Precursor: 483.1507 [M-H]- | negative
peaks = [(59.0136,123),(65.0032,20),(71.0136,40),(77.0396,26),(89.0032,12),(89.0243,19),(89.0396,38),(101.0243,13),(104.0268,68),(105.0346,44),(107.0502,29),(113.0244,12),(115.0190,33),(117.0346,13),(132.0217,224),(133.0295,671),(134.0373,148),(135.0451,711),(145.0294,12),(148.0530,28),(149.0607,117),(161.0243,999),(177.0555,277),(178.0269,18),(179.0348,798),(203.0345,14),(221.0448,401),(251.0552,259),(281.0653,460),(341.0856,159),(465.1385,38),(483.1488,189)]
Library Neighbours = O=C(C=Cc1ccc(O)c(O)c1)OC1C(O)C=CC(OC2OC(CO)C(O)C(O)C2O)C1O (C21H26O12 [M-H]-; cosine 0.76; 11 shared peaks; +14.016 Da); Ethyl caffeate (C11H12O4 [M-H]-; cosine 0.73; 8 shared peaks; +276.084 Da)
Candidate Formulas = C22H28O12 (-0.2 ppm), C17H29ClN4O10 (+1.6 ppm), C26H26ClF5O (-2.6 ppm), C22H31Cl2N4O2P (+3.7 ppm), C22H24F4N4O2S (+4.9 ppm); 188 CHNOPSFCl formulas within 5 ppm
Formula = C22H28O12
Fragments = 281.0653 C13H13O7-; 179.0348 C9H7O4-; 161.0243 C9H5O3-; 135.0451 C8H7O2-; 133.0295 C8H5O2-
Diagnostic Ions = 179.0348 = caffeate; 59.0136 = acetate or sugar cross-ring ion
Class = Cinnamic acids and derivatives / Hydroxycinnamic acids and derivatives
Smiles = CC(COC1OC(COC(=O)C=Cc2ccc(O)c(O)c2)C(O)C(O)C1O)C1(O)COC(=O)C1
Instrument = Orbitrap ID-X, MSn scans merged into one pseudo-MS2
Collision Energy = merged NCE 20/30/40/60
